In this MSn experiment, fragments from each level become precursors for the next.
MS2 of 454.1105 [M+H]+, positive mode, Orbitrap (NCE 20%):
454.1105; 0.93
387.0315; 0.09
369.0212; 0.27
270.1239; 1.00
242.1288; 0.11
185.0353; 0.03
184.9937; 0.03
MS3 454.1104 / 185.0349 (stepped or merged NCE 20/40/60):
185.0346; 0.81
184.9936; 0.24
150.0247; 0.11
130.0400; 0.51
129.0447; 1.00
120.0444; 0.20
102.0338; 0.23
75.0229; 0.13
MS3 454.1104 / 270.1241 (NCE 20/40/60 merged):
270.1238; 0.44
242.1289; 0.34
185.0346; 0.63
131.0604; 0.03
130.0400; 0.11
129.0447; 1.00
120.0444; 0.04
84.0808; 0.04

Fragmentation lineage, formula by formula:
C22H21ClN5O2S+, minus C12H16ClN3S gives C10H5N2O2+
C22H21ClN5O2S+, minus C7H5ClN2S gives C15H16N3O2+
- Which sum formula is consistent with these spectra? C22H20ClN5O2S
- Assigned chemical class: Organoheterocyclic compounds > Benzopyrazoles > Indazoles
- Annotated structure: c1(C(=O)N2CCCCC2)nn(CC(=O)Nc2nc3ccc(Cl)cc3s2)c2ccccc12
- What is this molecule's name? N~1~-(6-CHLORO-1,3-BENZOTHIAZOL-2-YL)-2-[3-(PIPERIDINOCARBONYL)-1H-INDAZOL-1-YL]ACETAMIDE
